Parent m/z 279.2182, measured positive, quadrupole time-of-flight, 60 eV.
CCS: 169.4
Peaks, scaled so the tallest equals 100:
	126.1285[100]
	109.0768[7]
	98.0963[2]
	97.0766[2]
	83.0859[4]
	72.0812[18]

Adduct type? [M+H]+. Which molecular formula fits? C15H26N4O. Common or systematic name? 2-(azepan-1-yl)-N-[2-(1-methyl-1H-imidazol-2-yl)ethyl]propanamide. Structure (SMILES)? CC(C(=O)NCCc1nccn1C)N1CCCCCC1.
